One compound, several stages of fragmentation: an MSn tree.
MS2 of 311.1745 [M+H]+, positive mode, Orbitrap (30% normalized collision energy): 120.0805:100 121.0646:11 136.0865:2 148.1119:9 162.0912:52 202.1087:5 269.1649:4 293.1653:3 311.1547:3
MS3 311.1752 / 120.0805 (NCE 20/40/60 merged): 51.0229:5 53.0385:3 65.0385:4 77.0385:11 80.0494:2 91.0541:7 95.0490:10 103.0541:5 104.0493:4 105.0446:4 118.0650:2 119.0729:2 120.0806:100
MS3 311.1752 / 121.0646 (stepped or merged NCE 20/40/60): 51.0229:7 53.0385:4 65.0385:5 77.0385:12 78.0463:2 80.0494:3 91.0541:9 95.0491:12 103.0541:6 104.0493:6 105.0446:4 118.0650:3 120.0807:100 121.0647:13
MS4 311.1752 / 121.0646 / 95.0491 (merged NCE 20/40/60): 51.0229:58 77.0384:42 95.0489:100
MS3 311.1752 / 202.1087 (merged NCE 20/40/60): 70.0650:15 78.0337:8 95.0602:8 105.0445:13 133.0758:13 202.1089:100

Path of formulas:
C19H23N2O2+, minus C11H13NO2 gives C8H10N+
formula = C19H22N2O2
smiles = CC(=O)Nc1ccc(Cc2ccc(C)c(NC(C)=O)c2)cc1C
